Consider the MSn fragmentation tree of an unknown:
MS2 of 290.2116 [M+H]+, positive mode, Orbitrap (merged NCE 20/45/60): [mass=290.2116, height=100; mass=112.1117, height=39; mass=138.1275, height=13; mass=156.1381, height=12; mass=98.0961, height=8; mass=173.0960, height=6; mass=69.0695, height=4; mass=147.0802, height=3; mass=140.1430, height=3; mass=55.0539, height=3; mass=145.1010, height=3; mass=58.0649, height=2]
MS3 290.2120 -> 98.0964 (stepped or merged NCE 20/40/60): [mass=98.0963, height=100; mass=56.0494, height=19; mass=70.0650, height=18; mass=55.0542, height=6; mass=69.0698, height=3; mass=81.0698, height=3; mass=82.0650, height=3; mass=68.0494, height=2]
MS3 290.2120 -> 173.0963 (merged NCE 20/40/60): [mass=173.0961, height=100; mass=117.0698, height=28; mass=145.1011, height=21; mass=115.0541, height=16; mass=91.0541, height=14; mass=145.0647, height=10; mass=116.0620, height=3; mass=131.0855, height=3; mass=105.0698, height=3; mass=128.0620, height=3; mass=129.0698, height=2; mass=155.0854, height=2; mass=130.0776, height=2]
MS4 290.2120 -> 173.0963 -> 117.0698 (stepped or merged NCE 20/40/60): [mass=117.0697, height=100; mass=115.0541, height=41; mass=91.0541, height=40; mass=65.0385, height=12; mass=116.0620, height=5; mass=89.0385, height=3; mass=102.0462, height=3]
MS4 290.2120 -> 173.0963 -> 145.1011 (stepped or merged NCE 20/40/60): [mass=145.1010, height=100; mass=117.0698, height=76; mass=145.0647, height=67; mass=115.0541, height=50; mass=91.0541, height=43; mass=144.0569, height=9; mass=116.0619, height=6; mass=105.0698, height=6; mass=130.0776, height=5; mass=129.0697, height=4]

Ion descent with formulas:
C18H28NO2+ -(C12H16O2)-> C6H12N+
C18H28NO2+ -(C6H15NO)-> C12H13O+ -(C3H4O)-> C9H9+
C18H28NO2+ -(C6H15NO)-> C12H13O+ -(CO)-> C11H13+
1. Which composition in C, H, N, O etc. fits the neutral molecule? C18H27NO2
2. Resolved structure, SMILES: N1(CC(O)COc2ccc3c(c2)CCC3)CCCC(C)C1
